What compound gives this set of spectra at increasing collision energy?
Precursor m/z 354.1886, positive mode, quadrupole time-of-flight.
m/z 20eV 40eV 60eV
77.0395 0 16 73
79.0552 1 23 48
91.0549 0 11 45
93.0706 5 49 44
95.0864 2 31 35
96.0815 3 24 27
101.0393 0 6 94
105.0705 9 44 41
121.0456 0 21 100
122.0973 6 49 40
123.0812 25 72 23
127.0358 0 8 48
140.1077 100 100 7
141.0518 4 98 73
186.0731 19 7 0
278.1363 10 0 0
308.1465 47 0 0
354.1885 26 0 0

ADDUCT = [M+H]+
FRAGMENTS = 308.1465 C17H20F2NO2+; 186.0731 C9H10F2NO+; 141.0518 C8H7F2+; 140.1077 C8H14NO+; 127.0358 C7H5F2+; 96.0815 C6H10N+; 95.0864 C7H11+
FORMULA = C19H25F2NO3
SMILES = CCOC1CC(NC(=O)CCc2cc(F)ccc2F)C12CCOCC2
